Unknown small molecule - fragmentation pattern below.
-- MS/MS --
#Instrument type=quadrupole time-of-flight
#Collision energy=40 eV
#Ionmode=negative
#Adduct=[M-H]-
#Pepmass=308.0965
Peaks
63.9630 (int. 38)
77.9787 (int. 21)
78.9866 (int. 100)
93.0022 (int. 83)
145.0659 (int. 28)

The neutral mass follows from [M-H]- as 308.0965 + 1.0073 = 309.1038 Da.
The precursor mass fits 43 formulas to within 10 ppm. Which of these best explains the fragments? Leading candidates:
C15H19NO4S +1.0 ppm, 100%
C9H20N5O3PS +4.3 ppm, 100%
C8H16FN7O3S +6.0 ppm, 100%
C13H18F3NO2S +8.9 ppm, 100%
Tie-break: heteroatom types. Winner C15H19NO4S (+1.0 ppm, RDBE 7); runner-up C9H20N5O3PS needs more element kinds.
Fragment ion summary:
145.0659 C10H9O-, loss of C5H9NO3S
93.0022 C2H5O2S-, loss of C13H13NO2
78.9866 CH3O2S-, loss of C14H15NO2
77.9787 CH2O2S-, loss of C14H16NO2
63.9630 O2S-, loss of C15H18NO2
These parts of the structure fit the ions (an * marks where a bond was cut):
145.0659 *c1cc2cc(C)c(C)cc2o1
93.0022 *CS(C)(=O)=O
78.9866 *S(C)(=O)=O
77.9787 *S(C)(=O)=O
Best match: Cc1cc2cc(C(=O)NC(C)CS(C)(=O)=O)oc2cc1C [C15H19NO4S]
No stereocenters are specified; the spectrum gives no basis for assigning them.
